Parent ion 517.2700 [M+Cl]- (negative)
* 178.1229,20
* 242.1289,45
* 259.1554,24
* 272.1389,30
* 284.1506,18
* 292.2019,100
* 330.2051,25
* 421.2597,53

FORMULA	C26H38N6O3
FRAGMENTS	421.2597 C25H33N4O2-; 292.2019 C16H26N3O2-; 259.1554 C14H19N4O-; 242.1289 C14H16N3O-; 178.1229 C11H16NO-
RDBE	11
SMILES	N(CCCC(NC(=O)C12CC3CC(CC(C3)C1)C2)C(=O)NC(Cc1ccccc1)C(N)=O)=C(N)N
INSTRUMENT	Orbitrap ID-X
COLLISION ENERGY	NCE 60%
